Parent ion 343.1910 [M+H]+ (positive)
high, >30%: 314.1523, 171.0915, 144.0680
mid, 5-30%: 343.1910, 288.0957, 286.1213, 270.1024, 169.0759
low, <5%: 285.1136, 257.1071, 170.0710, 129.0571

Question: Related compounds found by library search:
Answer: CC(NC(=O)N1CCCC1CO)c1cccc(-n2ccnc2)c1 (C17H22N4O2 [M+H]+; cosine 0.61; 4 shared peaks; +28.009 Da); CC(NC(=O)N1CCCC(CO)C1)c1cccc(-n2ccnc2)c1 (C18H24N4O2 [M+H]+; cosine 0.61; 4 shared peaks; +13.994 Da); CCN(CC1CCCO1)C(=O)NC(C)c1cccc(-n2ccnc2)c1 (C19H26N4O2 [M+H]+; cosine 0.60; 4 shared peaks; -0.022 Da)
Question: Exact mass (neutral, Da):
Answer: 342.1844
Question: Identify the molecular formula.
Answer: C22H22N4
Question: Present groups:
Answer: benzene ring; pyridine
Question: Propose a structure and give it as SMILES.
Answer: c12ccccc1n(CC)c(=NN=c1ccc3ccccc3n1CC)cc2
Question: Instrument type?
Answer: Orbitrap ID-X
Question: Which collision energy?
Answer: NCE 45
